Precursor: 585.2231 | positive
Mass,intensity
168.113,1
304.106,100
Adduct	[2M+Na]+
Neutral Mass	281.1164
Formula	C16H15N3O2
Smiles	C1(c2ccccc2)CC1Cc1nc(-c2ncoc2C)no1
Instrument	Bruker timsTOF Pro 2
Collision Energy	40 eV
Ccs	222.7
